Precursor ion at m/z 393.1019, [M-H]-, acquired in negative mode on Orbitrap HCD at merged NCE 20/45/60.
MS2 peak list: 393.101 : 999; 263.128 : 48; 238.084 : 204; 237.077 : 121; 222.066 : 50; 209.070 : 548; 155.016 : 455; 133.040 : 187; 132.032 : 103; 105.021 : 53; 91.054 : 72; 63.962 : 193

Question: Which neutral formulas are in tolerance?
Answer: C20H18N4O3S (-2.0 ppm), C21H19N2O4P (+2.4 ppm), C21H24Cl2O3 (-2.7 ppm); 92 CHNOPSFCl formulas within 5 ppm
Question: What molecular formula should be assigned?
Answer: C20H18N4O3S
Question: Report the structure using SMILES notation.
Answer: Cc1ccc(S(=O)(=O)c2c(Nc3ccccc3)[nH]n3c(=O)cc(C)nc23)cc1
